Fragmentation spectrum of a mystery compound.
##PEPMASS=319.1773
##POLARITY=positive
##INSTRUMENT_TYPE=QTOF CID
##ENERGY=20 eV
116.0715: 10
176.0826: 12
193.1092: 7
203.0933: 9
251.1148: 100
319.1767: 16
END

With [M+H]+ as the ion type, we get M = 319.1773 - 1.0073 = 318.1700.
Only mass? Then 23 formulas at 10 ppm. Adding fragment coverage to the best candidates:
C14H27N2O4P -2.6 ppm, 100%
C16H22N4O3 +2.6 ppm, 100%
C15H27ClN2O3 -3.1 ppm, 100%
Parsimony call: C16H22N4O3 (+2.6 ppm, RDBE 8) beats C14H27N2O4P, which covers the fragments equally but needs more heteroatom kinds.
Going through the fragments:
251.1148 C11H15N4O3+, loss of C5H8
203.0933 C10H11N4O+, loss of C6H12O2
193.1092 C9H13N4O+, loss of C7H10O2
176.0826 C9H10N3O+, loss of C7H13NO2
116.0715 C5H10NO2+, loss of C11H13N3O
With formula C16H22N4O3, the structure that explains the spectrum is O=C(COC1CCCC1)NCCCn1nc2ccccn2c1=O.
